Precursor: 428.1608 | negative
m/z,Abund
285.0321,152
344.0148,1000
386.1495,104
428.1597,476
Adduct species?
[M-H]-
Give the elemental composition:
C25H23N3O4
SMILES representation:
COc1ccc(-c2cc(C(=O)NN=C(C)c3ccc(C)o3)c3ccccc3n2)c(OC)c1
Instrument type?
Orbitrap ID-X
Collision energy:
20% (normalized)
